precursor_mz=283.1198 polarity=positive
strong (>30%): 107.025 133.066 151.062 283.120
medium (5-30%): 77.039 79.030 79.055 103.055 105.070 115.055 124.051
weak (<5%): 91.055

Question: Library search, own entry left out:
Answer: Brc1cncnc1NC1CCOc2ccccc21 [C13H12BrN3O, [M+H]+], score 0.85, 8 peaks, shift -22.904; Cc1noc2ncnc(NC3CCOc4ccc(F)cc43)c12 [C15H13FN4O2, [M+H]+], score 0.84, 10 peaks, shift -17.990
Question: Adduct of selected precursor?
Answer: [M+H]+
Question: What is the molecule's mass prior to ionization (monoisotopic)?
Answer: 282.1117
Question: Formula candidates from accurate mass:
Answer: C15H14N4O2 (+3.0 ppm), C14H19ClN2O2 (-3.5 ppm), C7H19ClN8S (-5.9 ppm), C10H14F4N4O (+7.6 ppm); 27 CHNOPSFCl formulas within 10 ppm
Question: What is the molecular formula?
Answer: C15H14N4O2
Question: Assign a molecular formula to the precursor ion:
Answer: C15H15N4O2+
Question: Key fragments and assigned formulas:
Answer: 151.062 C6H7N4O+, 133.066 C9H9O+, 105.070 C8H9+, 103.055 C8H7+, 77.039 C6H5+
Question: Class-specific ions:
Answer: 91.055 = benzyl/tropylium, 77.039 = phenyl
Question: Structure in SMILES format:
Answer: Cc1noc2ncnc(NC3c4ccccc4CC3O)c12
Question: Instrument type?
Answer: Bruker timsTOF Pro 2
Question: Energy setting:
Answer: stepped 20/40/60 eV
Question: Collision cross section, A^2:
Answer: 164.4
